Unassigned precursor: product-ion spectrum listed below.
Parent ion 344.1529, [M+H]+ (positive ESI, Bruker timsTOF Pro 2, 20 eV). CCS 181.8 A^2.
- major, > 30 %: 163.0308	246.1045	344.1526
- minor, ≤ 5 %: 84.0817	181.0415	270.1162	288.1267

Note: [M+H]+ assumed; M = 344.1529 - 1.0073 = 343.1456 Da.
Of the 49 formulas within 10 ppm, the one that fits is C17H18FN5O2 (+3.4 ppm, RDBE 11).
Subformula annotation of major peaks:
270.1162 C14H13FN5+, loss of C3H6O2
246.1045 C13H13FN3O+, loss of C4H6N2O
163.0308 C8H4FN2O+, loss of C9H15N3O
Assign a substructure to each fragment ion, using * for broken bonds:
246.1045 *C1CCCCN1C(=O)c1cc(F)cc2[nH]cnc12
163.0308 *C(=O)c1cc(F)cc2[nH]cnc12
Formula C17H18FN5O2 - structure CCc1nc(C2CCCCN2C(=O)c2cc(F)cc3[nH]cnc23)no1.
